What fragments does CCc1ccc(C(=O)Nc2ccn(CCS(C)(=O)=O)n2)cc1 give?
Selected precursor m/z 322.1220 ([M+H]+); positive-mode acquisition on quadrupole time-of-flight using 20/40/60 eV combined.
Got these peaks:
322.123 100 C15H20N3O3S+
304.112 67 C15H18N3O2S+
225.125 6
224.119 10 C14H14N3+
216.114 4 C12H14N3O+
216.044 2 C7H10N3O3S+
197.096 24
169.089 10
154.066 6
140.050 3
133.065 66 C9H9O+
107.017 2 C3H7O2S+
105.070 18 C8H9+
103.054 8 C8H7+
79.054 9 C6H7+
77.039 7 C6H5+
Ion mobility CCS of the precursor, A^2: 178.7
